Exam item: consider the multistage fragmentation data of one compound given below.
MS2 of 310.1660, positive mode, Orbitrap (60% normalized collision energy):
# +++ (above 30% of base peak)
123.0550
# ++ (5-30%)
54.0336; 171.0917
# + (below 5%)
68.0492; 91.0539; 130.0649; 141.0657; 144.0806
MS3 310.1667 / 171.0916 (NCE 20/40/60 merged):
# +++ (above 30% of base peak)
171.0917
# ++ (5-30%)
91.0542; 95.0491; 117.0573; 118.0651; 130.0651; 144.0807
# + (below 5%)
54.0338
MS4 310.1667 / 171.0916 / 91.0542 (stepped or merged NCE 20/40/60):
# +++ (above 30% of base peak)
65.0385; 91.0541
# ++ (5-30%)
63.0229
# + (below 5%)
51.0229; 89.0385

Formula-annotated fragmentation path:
C17H20N5O+, minus C6H9N3O gives C11H11N2+
ADDUCT	[M+H]+
FORMULA	C17H19N5O
SMILES	c1(C)cc(C(=O)NCCc2ccn(-c3ccccc3)n2)n(C)n1
